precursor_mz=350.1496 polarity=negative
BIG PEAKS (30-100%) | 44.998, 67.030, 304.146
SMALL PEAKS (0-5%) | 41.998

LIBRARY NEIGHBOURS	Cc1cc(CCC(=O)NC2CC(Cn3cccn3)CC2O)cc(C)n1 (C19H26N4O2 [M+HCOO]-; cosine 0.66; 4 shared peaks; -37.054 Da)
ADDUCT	[M+HCOO]-
CANDIDATE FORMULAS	C14H19F4N3 (-0.4 ppm), C12H16FN9 (+0.4 ppm), C8H21F2N5O5 (+1.1 ppm), C9H17F2N9O (-3.3 ppm), C19H19N3O (-4.6 ppm); 10 CHNOPSFCl formulas within 5 ppm
FORMULA	C19H19N3O
FRAGMENTS	304.146 C19H18N3O-; 67.030 C3H3N2-
NEUTRAL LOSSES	CH2O2 (formic acid from the adduct) to 304.146
RDBE	12
NAME	N-[3-(1H-imidazol-1-yl)propyl][1,1'-biphenyl]-4-carboxamide
SMILES	O=C(NCCCn1ccnc1)c1ccc(-c2ccccc2)cc1
INSTRUMENT	Orbitrap ID-X
COLLISION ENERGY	NCE 15/20/60 merged
